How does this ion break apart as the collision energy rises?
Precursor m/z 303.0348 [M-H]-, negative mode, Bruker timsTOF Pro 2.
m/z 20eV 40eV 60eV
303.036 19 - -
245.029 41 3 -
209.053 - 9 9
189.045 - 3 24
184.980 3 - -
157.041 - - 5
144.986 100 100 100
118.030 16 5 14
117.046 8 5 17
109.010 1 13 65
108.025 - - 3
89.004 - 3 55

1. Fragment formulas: 144.986 C6H3ClFO-, 118.030 C7H4NO-, 117.046 C7H5N2-, 109.010 C6H2FO-
2. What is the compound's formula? C15H10ClFN2O2
3. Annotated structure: N#Cc1ccc(NC(=O)COc2ccc(F)cc2Cl)cc1
4. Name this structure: 2-(2-chloro-4-fluorophenoxy)-N-(4-cyanophenyl)acetamide
